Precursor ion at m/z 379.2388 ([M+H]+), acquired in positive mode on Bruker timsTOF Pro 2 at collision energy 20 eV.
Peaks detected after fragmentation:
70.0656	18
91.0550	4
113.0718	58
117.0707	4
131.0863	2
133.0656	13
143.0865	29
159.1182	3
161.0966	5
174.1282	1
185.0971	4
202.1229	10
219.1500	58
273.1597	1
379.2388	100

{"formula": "C24H30N2O2", "groups": "urea; benzene ring; pyrrolidine", "smiles": "Cc1cccc(C)c1C1CCCN1C(=O)NC(c1ccccc1)C1CCOC1"}
